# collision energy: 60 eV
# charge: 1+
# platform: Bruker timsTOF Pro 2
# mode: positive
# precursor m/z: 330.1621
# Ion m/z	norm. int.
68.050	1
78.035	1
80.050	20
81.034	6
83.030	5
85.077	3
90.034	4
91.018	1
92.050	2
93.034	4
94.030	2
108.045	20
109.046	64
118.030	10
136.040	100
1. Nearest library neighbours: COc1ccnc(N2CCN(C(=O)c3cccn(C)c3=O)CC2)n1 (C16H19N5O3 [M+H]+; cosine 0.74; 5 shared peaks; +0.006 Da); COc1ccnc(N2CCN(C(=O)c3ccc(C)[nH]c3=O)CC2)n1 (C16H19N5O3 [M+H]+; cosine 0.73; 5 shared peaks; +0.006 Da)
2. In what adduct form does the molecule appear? [M+H]+
3. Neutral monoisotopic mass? 329.1540
4. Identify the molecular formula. C18H20FN3O2
5. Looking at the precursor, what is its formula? C18H21FN3O2+
6. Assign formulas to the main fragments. 136.040 C7H6NO2+, 109.046 C7H6F+, 85.077 C4H9N2+
7. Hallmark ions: 109.046 = fluorobenzyl
8. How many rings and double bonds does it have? 10
9. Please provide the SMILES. Cc1cc(=O)[nH]cc1C(=O)N1CCN(Cc2cccc(F)c2)CC1
10. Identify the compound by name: 5-{4-[(3-fluorophenyl)methyl]piperazine-1-carbonyl}-4-methyl-1,2-dihydropyridin-2-one
